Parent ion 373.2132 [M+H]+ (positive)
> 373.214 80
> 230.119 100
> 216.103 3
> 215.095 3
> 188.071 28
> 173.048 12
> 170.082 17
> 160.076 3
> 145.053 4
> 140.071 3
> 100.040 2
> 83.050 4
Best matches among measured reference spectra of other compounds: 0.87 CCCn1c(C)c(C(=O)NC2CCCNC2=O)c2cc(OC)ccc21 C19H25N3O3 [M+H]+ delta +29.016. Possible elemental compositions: C15H34Cl2N4O2 (+0.1 ppm), C11H29FN8O3S (-2.2 ppm), C21H28N2O4 (+2.7 ppm), C21H29ClN4 (-5.8 ppm); 56 CHNOPSFCl formulas within 10 ppm. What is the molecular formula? C21H28N2O4. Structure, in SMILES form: CCCn1c(C)c(C(=O)N2CCOCC23CCOC3)c2cc(OC)ccc21. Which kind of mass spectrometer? Bruker timsTOF Pro 2. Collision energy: 20/40/60 eV combined. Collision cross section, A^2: 189.4.
